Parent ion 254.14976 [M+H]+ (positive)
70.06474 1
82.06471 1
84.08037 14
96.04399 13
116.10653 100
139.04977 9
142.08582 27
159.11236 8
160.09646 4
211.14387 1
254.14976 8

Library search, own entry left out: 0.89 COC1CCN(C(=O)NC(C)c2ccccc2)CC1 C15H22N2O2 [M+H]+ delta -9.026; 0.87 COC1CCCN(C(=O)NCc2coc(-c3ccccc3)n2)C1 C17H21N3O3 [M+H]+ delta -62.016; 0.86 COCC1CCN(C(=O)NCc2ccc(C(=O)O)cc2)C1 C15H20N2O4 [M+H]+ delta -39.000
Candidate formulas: C10H21F2N3S (+0.2 ppm), C12H19N3O3 (-0.6 ppm), C7H20ClN7O (+2.8 ppm)
What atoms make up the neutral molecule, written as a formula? C12H19N3O3
Annotate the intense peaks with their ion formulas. 159.11236 C7H15N2O2+, 142.08582 C7H12NO2+, 139.04977 C6H7N2O2+, 116.10653 C6H14NO+, 96.04399 C5H6NO+, 84.08037 C5H10N+
Which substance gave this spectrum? 3-methoxy-N-[(5-methyl-1,3-oxazol-4-yl)methyl]piperidine-1-carboxamide
SMILES: COC1CCCN(C(=O)NCc2ncoc2C)C1
Which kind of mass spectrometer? Orbitrap ID-X
CE: NCE 20
